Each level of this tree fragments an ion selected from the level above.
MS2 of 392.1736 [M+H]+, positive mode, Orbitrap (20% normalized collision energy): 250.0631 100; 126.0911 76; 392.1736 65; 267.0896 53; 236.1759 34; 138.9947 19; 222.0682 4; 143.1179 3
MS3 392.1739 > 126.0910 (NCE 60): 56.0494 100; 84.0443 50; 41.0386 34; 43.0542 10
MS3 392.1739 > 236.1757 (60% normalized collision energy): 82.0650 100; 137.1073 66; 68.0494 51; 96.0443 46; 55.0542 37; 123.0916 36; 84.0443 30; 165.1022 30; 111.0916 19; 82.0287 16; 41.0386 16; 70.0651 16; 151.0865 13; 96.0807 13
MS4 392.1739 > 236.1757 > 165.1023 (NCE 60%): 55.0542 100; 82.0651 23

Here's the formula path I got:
C20H27ClN3O3+ -(C13H15ClN2O2)-> C7H12NO+
C20H27ClN3O3+ -(C7H5ClO2)-> C13H22N3O+ -(C4H9N)-> C9H13N2O+
Q: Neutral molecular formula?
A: C20H26ClN3O3
Q: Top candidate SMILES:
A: CC(C)N1CC(NC(=O)C2CCCN(C(=O)c3ccc(Cl)cc3)C2)CC1=O
